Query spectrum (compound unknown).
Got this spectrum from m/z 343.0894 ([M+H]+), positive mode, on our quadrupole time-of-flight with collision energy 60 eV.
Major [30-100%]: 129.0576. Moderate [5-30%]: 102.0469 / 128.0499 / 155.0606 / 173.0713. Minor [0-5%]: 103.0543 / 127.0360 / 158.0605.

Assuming [M+H]+, what neutral mass results? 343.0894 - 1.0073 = 342.0821 Da.
10 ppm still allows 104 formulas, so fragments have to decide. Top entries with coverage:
C13H10N8O4 -1.1 ppm, 100%
C18H12F2N2O3 +1.5 ppm, 100%
C12H14N4O8 +2.8 ppm, 100%
Product-ion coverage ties C18H12F2N2O3 with C13H10N8O4; formula assigned as C18H12F2N2O3 (+1.5 ppm, RDBE 13).
Proposed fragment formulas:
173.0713 C10H9N2O+, loss of C8H4F2O2
158.0605 C10H8NO+, loss of C8H5F2NO2
155.0606 C10H7N2+, loss of C8H6F2O3
129.0576 C9H7N+, loss of C9H6F2NO3
128.0499 C9H6N+, loss of C9H7F2NO3
Confirmed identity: 2-(2,4-difluorophenyl)-2-[(quinolin-6-yl)formamido]acetic acid, C18H12F2N2O3, O=C(NC(C(=O)O)c1ccc(F)cc1F)c1ccc2ncccc2c1
